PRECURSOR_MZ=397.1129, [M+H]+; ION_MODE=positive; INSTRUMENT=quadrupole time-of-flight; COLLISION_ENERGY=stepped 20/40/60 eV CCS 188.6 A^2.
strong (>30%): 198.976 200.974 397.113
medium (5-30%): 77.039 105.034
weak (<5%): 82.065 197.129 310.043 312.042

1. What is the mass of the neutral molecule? 396.1049
2. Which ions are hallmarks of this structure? 77.039 = phenyl
3. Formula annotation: C18H25BrN2O3
4. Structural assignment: COc1ccc(CN2CCCC(C(=O)N3CCOCC3)C2)cc1Br
